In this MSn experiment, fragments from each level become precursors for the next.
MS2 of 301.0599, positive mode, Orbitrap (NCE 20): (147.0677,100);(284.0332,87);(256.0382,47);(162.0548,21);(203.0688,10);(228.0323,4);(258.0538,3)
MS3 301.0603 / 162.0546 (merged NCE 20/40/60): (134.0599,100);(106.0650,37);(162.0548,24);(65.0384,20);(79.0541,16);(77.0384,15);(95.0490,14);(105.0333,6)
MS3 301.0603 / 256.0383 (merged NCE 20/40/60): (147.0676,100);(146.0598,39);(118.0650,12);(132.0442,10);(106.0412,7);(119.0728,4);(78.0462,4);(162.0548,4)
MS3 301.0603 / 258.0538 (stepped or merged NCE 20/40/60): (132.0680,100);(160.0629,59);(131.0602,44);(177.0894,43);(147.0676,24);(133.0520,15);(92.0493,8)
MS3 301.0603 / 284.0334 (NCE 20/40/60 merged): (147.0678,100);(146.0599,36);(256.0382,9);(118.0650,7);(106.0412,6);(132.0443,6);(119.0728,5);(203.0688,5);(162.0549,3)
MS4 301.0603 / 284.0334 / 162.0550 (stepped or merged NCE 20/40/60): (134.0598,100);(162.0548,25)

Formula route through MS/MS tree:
C10H13N4O5S+, minus CH3NO gives C9H10N3O4S+
C10H13N4O5S+, minus CHNO gives C9H12N3O4S+
C10H13N4O5S+, minus H3N gives C10H10N3O5S+
1. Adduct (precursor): [M+H]+
2. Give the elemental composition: C10H12N4O5S
3. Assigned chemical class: Organoheterocyclic compounds > Indoles and derivatives
4. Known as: Carbazochrome sulfonic acid
5. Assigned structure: CN1c2cc(O)c(N=NC(N)=O)cc2CC1S(=O)(=O)O
